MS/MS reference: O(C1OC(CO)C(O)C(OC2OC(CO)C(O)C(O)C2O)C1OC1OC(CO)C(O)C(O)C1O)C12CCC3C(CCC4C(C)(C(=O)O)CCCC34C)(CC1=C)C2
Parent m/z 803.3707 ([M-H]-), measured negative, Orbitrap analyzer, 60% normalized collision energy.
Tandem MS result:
M/Z  Height  assignment
317.212  100  C20H29O3-
59.013  28  C2H3O2-
71.013  27  C3H3O2-
113.024  18  C5H5O3-
101.024  18  C4H5O3-
479.266  18
85.029  16  C4H5O2-
413.234  13
112.016  12  C5H4O3-
89.024  10  C3H5O3-
95.013  6  C5H3O2-
83.013  6  C4H3O2-
125.024  5  C6H5O3-
73.029  5  C3H5O2-
97.029  5  C5H5O2-
99.008  4  C4H3O3-
